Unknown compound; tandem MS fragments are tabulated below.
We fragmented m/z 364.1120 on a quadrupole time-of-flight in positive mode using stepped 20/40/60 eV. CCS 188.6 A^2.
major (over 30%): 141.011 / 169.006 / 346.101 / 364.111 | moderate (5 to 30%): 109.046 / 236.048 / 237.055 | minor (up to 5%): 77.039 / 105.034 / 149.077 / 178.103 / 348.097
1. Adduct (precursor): [M+H]+
2. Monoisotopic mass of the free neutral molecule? 363.1037
3. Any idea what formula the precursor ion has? C19H20ClFNO3+
4. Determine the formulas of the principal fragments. 346.101 C19H18ClFNO2+; 236.048 C12H11ClNO2+; 109.046 C7H6F+
5. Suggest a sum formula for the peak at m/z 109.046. C7H6F+
6. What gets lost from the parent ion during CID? H2O (water) to 346.101
7. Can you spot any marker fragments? 109.046 = fluorobenzyl
8. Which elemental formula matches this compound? C19H19ClFNO3
9. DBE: 10
10. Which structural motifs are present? carboxylic acid, alcohol, tertiary amine, benzene ring, pyrrolidine, aryl fluoride, aryl chloride
11. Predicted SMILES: O=C(O)c1ccc(CN2CCC(O)(Cc3ccc(F)cc3)C2)cc1Cl
